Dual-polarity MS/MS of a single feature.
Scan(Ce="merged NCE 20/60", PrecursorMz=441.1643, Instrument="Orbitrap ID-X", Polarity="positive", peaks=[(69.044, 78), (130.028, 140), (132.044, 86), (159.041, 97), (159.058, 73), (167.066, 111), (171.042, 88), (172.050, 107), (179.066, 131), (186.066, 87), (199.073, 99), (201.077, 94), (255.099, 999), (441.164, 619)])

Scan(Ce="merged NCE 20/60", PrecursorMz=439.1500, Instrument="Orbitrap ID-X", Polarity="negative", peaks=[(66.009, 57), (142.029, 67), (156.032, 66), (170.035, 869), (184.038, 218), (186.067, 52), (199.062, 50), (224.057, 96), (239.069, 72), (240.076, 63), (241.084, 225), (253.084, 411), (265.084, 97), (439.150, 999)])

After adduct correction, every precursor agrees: 440.1570 from 441.1643 as [M+H]+; 440.1573 from 439.1500 as [M-H]-.
FORMULA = C22H19F3N6O
FRAGMENTS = from the [M-H]- precursor, 224.057 C11H6N5O-, 184.038 C9H5F3N-
SMILES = Cn1c(-c2n[nH]c(=O)c3ccccc23)nnc1N1CCC(c2ccc(C(F)(F)F)cc2)C1
